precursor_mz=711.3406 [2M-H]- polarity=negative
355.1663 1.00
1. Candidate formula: C20H24N2O4
2. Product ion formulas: 355.1663 C20H23N2O4-
3. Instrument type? Bruker timsTOF Pro 2
4. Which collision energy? 20 eV
5. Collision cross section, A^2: 268.3
